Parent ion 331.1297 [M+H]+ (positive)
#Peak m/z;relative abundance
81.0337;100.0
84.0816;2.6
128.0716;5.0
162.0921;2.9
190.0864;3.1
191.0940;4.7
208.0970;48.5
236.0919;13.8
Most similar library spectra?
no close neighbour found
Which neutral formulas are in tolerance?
C11H24Cl2N4O3 (-0.4 ppm), C17H18N2O5 (+2.6 ppm), C16H23ClO5 (-3.0 ppm), C17H27ClS2 (-5.6 ppm), C12H24FO7P (-5.9 ppm); 63 CHNOPSFCl formulas within 10 ppm
Anyone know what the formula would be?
C17H18N2O5
Groups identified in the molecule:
carboxylic acid; amide; pyridine; piperidine; furan
Annotated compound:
1-{5-[(2-oxo-1,2-dihydropyridin-1-yl)methyl]furan-2-carbonyl}piperidine-3-carboxylic acid
Putative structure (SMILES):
O=C(O)C1CCCN(C(=O)c2ccc(Cn3ccccc3=O)o2)C1
Which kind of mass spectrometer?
Bruker timsTOF Pro 2
Energy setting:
40 eV
CCS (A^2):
171.0
